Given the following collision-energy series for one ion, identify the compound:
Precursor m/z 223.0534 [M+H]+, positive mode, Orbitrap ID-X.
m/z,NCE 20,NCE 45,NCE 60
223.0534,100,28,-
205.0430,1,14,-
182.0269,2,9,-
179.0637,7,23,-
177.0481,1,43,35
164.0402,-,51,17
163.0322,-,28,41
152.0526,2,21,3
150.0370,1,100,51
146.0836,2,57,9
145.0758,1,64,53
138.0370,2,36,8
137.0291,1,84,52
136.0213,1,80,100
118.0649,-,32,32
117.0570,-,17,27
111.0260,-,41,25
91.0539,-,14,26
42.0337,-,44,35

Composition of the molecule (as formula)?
C10H10N2O2S
What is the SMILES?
Cc1cc(C(=O)O)sc1-c1cnn(C)c1
Structure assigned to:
4-methyl-5-(1-methyl-1H-pyrazol-4-yl)thiophene-2-carboxylic acid
